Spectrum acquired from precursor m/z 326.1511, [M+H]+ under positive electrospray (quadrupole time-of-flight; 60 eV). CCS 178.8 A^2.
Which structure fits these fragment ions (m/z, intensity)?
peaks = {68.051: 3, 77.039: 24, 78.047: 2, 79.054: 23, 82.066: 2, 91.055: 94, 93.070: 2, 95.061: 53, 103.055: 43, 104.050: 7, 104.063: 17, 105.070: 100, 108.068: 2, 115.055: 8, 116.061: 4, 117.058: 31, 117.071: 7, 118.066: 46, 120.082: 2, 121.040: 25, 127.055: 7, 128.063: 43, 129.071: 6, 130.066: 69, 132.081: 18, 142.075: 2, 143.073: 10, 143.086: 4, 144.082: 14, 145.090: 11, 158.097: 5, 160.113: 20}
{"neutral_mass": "325.1426", "candidate_formulas": "C15H26ClF2NS (-1.3 ppm), C18H19N3O3 (+3.6 ppm), C18H19F4N (-4.7 ppm); 36 CHNOPSFCl formulas within 10 ppm", "formula": "C18H19N3O3", "diagnostic_ions": "91.055 = benzyl/tropylium, 77.039 = phenyl", "smiles": "O=C(Nc1ccncc1)C(Cc1ccccc1)N1CCCOC1=O"}
